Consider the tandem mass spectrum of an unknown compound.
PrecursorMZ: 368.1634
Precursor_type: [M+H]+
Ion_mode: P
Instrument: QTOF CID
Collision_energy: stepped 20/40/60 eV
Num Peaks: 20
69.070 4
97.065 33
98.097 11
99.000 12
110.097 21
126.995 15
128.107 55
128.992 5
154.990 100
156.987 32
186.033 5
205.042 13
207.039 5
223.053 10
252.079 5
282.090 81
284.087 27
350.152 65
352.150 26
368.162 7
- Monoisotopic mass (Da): 367.1550
- What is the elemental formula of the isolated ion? C19H27ClNO4+
- Assign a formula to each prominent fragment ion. 350.152 C19H25ClNO3+, 282.090 C14H17ClNO3+, 154.990 C7H4ClO2+, 128.107 C7H14NO+, 97.065 C6H9O+
- Suggest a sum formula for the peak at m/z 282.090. C14H17ClNO3+
- So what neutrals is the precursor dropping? H2O (water) to 350.152
- Which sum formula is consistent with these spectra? C19H26ClNO4
- What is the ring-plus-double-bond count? 7
- Substructures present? amide, alcohol, benzene ring, aryl chloride
- Inferred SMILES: CN(CC1(O)CCOCC1)C(=O)c1cc(Cl)ccc1OC1CCCC1
- Identity: 5-chloro-2-(cyclopentyloxy)-N-[(4-hydroxyoxan-4-yl)methyl]-N-methylbenzamide
